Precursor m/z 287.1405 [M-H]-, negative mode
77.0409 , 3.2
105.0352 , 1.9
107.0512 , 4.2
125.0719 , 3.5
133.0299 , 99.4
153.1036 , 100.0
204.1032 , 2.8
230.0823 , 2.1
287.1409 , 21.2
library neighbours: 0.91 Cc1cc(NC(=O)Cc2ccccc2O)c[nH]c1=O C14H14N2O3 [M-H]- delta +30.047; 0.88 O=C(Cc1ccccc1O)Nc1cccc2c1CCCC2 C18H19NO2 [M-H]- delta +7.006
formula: C16H20N2O3
precursor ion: C16H19N2O3-
fragments: 153.1036 C8H13N2O-; 133.0299 C8H5O2-; 125.0719 C6H9N2O-; 107.0512 C7H7O-; 77.0409 C6H5-
smiles: O=C(Cc1ccccc1O)N1CCCC1C(=O)NC1CC1
name: N-cyclopropyl-1-[2-(2-hydroxyphenyl)acetyl]pyrrolidine-2-carboxamide
instrument: Bruker timsTOF Pro 2
collision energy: 20/40/60 eV combined
ccs: 167.2
